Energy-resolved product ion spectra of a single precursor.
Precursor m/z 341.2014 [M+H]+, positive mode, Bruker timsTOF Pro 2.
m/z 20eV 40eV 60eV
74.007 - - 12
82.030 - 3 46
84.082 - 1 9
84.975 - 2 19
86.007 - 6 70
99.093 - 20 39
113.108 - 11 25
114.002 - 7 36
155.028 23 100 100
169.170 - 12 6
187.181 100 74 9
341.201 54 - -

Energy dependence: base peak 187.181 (C10H23N2O+) at low CE -> 155.028 (C6H7N2OS+) at high CE.
- Composition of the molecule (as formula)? C16H28N4O2S
- SMILES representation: CNc1snc(C)c1C(=O)N1CCN(CC(O)C(C)(C)C)CC1
- Exam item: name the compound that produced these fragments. 3,3-dimethyl-1-{4-[3-methyl-5-(methylamino)-1,2-thiazole-4-carbonyl]piperazin-1-yl}butan-2-ol
